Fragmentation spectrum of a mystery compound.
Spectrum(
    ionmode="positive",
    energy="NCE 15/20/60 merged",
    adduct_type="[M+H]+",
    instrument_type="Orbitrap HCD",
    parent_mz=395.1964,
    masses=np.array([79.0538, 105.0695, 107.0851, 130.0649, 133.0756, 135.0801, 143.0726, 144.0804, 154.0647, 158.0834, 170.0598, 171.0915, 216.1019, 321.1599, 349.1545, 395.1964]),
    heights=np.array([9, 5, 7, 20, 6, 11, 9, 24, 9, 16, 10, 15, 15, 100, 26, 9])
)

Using [M+H]+, the arithmetic 395.1964 - 1.0073 gives 394.1891 Da for M.
Mass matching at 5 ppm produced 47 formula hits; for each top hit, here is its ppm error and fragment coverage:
C23H26N2O4 -0.3 ppm, 100%
C18H27ClN6O2 +1.8 ppm, 100%
C16H26N8O2S -2.1 ppm, 100%
C17H27N6O3P +2.3 ppm, 100%
C20H27FN2O5 -3.2 ppm, 100%
Coverage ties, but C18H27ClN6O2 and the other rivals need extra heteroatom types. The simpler C23H26N2O4 is right (-0.3 ppm; RDBE 12).
Breaking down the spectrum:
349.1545 C21H21N2O3+, loss of ethanol (C2H6O)
321.1599 C20H21N2O2+, loss of C3H6O2
216.1019 C13H14NO2+, loss of C10H13NO2
171.0915 C11H11N2+, loss of C12H16O4
158.0834 C10H10N2+, loss of C13H17O4
144.0804 C10H10N+, loss of C13H17NO4
130.0649 C9H8N+, loss of C14H19NO4; indolylmethyl (quinolinium)
Which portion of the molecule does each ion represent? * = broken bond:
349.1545 *C(=O)C(Cc1c[nH]c2ccccc12)NC(=O)COc1ccc(CC)cc1
321.1599 *C(Cc1c[nH]c2ccccc12)NC(=O)COc1ccc(CC)cc1
216.1019 *C(Cc1c[nH]c2ccccc12)C(=O)OCC
158.0834 *NC(*)Cc1c[nH]c2ccccc12
These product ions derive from CCOC(=O)C(Cc1c[nH]c2ccccc12)NC(=O)COc1ccc(CC)cc1, molecular formula C23H26N2O4.
Note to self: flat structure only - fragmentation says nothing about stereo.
